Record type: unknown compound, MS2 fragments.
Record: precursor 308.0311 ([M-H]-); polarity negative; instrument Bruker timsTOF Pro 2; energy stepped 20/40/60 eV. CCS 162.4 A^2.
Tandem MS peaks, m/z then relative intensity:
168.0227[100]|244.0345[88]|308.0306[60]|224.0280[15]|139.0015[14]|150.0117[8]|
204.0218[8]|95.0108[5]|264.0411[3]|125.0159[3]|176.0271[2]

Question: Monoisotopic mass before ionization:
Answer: 309.0380
Question: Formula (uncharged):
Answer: C12H11ClF3NO3
Question: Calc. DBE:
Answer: 6
Question: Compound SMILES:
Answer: c1cc(C(=O)NC(CC(=O)O)C(F)(F)F)c(C)cc1Cl
Question: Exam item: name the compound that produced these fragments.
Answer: 3-[(4-chloro-2-methylphenyl)formamido]-4,4,4-trifluorobutanoic acid
